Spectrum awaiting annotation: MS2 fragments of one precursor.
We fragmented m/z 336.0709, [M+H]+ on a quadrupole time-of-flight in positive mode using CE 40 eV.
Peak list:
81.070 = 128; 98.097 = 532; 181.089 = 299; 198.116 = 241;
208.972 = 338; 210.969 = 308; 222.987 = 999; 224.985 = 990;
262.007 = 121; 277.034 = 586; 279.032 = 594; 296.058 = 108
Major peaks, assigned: 277.034 C13H14BrN2+; 222.987 C9H8BrN2+; 208.972 C8H6BrN2+; 198.116 C13H14N2+; 181.089 C13H11N+; 98.097 C6H12N+; 81.070 C6H9+
State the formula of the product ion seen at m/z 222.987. C9H8BrN2+
What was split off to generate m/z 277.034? C2H5NO
Determine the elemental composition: C15H18BrN3O
In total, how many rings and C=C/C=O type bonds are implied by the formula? 8
Identify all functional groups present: amide; aniline nitrogen; nitrile; benzene ring; piperidine; aryl bromide
Tentative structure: CC(=O)NCC1CCCN(c2ccc(Br)cc2C#N)C1
Common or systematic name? N-{[1-(4-bromo-2-cyanophenyl)piperidin-3-yl]methyl}acetamide
